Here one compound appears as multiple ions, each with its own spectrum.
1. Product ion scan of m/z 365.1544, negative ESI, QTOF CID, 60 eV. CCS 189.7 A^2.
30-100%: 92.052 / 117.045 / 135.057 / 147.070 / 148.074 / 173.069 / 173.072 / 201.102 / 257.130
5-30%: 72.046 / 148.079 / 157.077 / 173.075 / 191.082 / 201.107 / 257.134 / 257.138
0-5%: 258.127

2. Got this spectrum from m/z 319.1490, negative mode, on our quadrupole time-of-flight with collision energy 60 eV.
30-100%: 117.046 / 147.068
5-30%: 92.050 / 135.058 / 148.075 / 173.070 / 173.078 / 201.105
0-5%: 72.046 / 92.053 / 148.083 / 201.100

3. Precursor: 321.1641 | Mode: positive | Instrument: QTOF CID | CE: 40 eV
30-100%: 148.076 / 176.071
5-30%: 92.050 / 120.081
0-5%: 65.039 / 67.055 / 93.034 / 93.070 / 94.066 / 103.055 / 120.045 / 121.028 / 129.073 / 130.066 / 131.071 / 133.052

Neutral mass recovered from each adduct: 320.1562 from 365.1544 as [M+HCOO]-; 320.1563 from 319.1490 as [M-H]-; 320.1568 from 321.1641 as [M+H]+.
Q: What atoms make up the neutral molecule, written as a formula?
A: C17H24N2O2S
Q: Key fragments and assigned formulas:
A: from the [M-H]- precursor, 173.070 C10H9N2O-, 147.068 C9H9NO-, 117.046 C7H5N2-, 92.050 C6H6N-, 72.046 C3H6NO-
Q: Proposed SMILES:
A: C(=O)(NC1CCCC1SCC)c1cccc(NC(=O)CC)c1
Q: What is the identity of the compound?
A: N-[2-(ethylsulfanyl)cyclopentyl]-3-propanamidobenzamide
